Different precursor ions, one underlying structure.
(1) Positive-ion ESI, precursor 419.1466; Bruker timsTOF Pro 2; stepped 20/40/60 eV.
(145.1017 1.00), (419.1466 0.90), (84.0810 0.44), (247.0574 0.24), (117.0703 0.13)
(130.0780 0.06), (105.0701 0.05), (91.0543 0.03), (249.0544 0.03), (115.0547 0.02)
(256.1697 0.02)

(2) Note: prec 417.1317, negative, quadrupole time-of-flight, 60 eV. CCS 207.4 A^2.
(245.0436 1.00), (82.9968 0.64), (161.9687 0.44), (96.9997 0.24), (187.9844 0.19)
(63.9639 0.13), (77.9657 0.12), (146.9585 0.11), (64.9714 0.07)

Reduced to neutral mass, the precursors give 418.1393 from 419.1466 as [M+H]+; 418.1390 from 417.1317 as [M-H]-.
Assigned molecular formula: C21H26N2O3S2. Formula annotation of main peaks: from the [M-H]- precursor, 187.9844 C6H6NO2S2-, 161.9687 C4H4NO2S2-, 82.9968 C4H3S-, 77.9657 NO2S-, 63.9639 O2S-. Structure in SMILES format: O=C(Cc1ccc2c(c1)CCCC2)N1CCC(NS(=O)(=O)c2cccs2)CC1. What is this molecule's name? N-{1-[2-(5,6,7,8-tetrahydronaphthalen-2-yl)acetyl]piperidin-4-yl}thiophene-2-sulfonamide.
